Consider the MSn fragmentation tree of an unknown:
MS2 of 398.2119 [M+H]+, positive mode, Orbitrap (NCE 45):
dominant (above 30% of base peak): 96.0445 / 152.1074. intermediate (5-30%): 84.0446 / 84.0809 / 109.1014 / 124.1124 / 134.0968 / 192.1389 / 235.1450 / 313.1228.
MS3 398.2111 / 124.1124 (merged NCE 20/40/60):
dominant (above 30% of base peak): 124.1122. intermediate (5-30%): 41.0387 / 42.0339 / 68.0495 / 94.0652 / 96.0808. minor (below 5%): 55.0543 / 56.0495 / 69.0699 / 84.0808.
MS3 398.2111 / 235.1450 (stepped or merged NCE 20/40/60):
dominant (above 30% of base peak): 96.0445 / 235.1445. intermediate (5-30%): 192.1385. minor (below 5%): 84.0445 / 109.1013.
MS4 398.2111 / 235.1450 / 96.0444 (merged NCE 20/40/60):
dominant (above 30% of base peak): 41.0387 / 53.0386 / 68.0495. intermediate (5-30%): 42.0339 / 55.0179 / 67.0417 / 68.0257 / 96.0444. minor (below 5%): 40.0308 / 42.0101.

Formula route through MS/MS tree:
C19H32N3O4S+, minus C11H18N2O4S gives C8H14N+
C19H32N3O4S+, minus C6H13NO2S gives C13H19N2O2+, minus C8H13NO gives C5H6NO+
{"formula": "C19H31N3O4S", "smiles": "C(=CCN1CCCCC1)C(=O)N1CCC2C1C(C(C)C)C(=O)N2S(C)(=O)=O"}
